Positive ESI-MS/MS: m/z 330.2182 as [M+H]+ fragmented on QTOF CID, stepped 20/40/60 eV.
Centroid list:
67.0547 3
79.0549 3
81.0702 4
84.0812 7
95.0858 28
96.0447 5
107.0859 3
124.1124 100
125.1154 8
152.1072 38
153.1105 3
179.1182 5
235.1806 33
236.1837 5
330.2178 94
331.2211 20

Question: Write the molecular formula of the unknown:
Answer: C19H27N3O2
Question: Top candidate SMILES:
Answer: O=C(N1CCC(Oc2ccccn2)CC1)C12CCCCC1CNC2
Question: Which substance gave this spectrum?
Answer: (3aS,7aR)-3a-[4-(pyridin-2-yloxy)piperidine-1-carbonyl]-octahydro-1H-isoindole
